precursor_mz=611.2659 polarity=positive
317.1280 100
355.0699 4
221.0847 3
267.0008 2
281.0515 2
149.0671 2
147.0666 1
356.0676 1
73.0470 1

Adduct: [2M+Na]+
Formula: C15H19FN2O3
Precursor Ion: C30H38F2N4NaO6+
Smiles: Cc1ccc(F)cc1OCC(=O)N1CCCC(C(N)=O)C1
Instrument: Bruker timsTOF Pro 2
Collision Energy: 40 eV
Ccs: 231.3
